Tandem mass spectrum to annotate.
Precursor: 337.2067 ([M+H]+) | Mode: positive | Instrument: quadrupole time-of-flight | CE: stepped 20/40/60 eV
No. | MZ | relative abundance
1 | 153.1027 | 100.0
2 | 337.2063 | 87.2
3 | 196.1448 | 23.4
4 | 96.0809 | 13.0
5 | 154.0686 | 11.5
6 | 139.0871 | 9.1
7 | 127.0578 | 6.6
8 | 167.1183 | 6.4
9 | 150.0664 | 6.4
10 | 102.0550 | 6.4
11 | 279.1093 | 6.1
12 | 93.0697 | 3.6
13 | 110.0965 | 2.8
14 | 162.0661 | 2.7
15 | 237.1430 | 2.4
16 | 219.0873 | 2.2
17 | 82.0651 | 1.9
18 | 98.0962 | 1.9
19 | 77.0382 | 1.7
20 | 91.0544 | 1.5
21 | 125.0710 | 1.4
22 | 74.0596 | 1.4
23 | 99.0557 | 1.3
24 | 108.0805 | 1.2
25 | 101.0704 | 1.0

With [M+H]+ as the ion type, we get M = 337.2067 - 1.0073 = 336.1994.
Filtering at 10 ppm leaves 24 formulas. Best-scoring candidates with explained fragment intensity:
C14H29FN4O2S -0.3 ppm, 90%
C17H28N4OS +3.1 ppm, 90%
C17H25FN4O2 +9.7 ppm, 86%
Tie-break: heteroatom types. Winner C17H28N4OS (+3.1 ppm, RDBE 6); runner-up C14H29FN4O2S needs more element kinds.
Explaining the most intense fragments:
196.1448 C10H18N3O+, loss of C7H11NS
167.1183 C9H15N2O+, loss of C8H14N2S
154.0686 C8H12NS+, loss of C9H17N3O
153.1027 C8H13N2O+, loss of C9H16N2S
139.0871 C7H11N2O+, loss of C10H18N2S
96.0809 C6H10N+, loss of C11H19N3OS
93.0697 C7H9+, loss of C10H20N4OS
This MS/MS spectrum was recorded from N1(Cc2ncc(C(C)(C)C)s2)CCC(N2CCCNC2=O)CC1, which has the formula C17H28N4OS.
